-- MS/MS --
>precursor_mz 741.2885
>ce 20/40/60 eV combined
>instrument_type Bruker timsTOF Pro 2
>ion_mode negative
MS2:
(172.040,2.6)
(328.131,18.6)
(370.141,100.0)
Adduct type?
[2M-H]-
Neutral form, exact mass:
371.1481
Proposed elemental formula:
C19H21N3O5
Annotate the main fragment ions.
370.141 C19H20N3O5-, 328.131 C17H18N3O4-
Compute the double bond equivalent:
11
Functional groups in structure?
carboxylic acid, amide, benzene ring, pyridine, morpholine
Compound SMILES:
CC(=O)N(CC(=O)O)CC1CN(C(=O)c2ccc3ncccc3c2)CCO1
